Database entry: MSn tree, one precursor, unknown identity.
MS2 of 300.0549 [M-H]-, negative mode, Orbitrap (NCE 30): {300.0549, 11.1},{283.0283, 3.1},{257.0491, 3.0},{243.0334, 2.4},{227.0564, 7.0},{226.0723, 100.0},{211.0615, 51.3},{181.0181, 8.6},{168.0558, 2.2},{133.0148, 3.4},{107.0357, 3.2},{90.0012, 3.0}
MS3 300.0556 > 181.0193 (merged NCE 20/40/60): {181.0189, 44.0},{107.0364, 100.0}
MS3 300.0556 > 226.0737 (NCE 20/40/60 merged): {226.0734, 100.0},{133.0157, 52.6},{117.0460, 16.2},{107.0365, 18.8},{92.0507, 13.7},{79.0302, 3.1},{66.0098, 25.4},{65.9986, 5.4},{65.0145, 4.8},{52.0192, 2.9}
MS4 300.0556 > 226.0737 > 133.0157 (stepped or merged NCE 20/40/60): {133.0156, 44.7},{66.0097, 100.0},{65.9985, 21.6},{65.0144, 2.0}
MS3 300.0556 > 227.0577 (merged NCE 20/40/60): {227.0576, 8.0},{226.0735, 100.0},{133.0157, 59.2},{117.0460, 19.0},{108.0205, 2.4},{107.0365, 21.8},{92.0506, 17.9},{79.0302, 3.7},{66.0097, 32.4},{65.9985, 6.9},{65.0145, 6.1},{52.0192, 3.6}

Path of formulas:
C13H10N5O2S- -(C7H5NO)-> C6H5N4OS-
formula: C13H11N5O2S
smiles: NC(=O)CSc1nc2[nH]ncc2c(=O)n1-c1ccccc1
